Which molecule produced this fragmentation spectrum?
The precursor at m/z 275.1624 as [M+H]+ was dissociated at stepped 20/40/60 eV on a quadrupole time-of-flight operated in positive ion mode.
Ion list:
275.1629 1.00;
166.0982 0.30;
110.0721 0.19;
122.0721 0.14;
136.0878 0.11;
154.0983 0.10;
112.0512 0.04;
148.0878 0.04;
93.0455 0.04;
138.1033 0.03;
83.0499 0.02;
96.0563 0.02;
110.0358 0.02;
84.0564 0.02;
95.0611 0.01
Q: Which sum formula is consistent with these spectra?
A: C13H18N6O
Q: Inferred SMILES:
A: Cc1nccc(NCC2CCOC2c2nnc(C)[nH]2)n1
Q: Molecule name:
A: 2-methyl-N-{[(2S,3S)-2-(5-methyl-4H-1,2,4-triazol-3-yl)oxolan-3-yl]methyl}pyrimidin-4-amine
